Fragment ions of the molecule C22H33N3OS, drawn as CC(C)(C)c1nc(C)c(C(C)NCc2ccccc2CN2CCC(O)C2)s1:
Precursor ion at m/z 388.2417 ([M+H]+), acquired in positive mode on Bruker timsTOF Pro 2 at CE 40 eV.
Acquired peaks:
[182.1005,999]
[190.1230,87]
[167.0766,75]
[184.0966,54]
[165.0742,46]
[125.0421,46]
[148.1126,37]
[120.0814,27]
Collision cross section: 194.7
